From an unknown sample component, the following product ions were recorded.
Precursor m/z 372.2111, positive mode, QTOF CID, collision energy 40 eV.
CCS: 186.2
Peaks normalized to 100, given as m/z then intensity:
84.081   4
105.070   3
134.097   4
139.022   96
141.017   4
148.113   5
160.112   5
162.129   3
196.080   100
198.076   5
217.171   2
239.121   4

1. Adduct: [M+H]+
2. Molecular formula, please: C21H29N3OS
3. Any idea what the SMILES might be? C1CN(CCCNC(=O)c2sccc2CC)C(c2ccccc2)CN1C
